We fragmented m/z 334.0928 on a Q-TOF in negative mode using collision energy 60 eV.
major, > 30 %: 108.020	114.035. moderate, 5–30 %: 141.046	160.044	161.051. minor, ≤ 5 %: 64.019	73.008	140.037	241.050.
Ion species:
[M-H]-
Monoisotopic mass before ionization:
335.0994
Deduce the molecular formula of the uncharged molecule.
C15H12F3N5O
Detected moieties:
amide, benzene ring, pyrazole, aryl fluoride
Any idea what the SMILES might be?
O=C(Nc1cnn(CC(F)F)c1)c1ccc(-n2cccn2)c(F)c1
